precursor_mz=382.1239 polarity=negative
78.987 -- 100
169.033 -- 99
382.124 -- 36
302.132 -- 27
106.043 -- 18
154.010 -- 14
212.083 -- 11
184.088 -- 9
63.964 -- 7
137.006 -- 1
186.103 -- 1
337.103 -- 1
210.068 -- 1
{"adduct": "[M-H]-", "formula": "C20H21N3O3S", "precursor_ion": "C20H20N3O3S-", "fragments": "212.083 C12H10N3O-; 184.088 C11H10N3-; 169.033 C8H9O2S-; 78.987 CH3O2S-; 63.964 O2S-", "smiles": "Cc1cc(C)n(-c2cccc(NC(=O)c3cc(S(C)(=O)=O)ccc3C)c2)n1", "instrument": "Bruker timsTOF Pro 2", "collision_energy": "40 eV", "ccs": "201.8"}
